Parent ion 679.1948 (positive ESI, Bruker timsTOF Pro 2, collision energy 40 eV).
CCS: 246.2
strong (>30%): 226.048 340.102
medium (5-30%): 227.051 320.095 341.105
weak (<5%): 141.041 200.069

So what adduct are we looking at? [2M+H]+
Formula: C14H12F3N5O2
Label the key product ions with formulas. 340.102 C14H13F3N5O2+, 320.095 C14H12F2N5O2+, 141.041 C4H5N4O2+
Q: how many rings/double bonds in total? 10
Candidate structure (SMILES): Cn1c(C(=O)NCc2n[nH]c(=O)[nH]2)cc2cc(C(F)(F)F)ccc21
